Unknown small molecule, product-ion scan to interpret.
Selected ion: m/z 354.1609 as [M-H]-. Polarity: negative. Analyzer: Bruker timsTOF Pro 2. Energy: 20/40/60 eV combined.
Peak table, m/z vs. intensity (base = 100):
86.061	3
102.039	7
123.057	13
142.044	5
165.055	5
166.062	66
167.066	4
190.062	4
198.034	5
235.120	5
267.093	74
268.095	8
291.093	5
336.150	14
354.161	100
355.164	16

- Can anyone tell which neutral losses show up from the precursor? H2O (water) to 336.150
- Give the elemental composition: C15H25N5O3S
- Structure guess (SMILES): CCCc1nnc(NC(=O)N2CCCC(O)(CC(=O)N(C)C)C2)s1
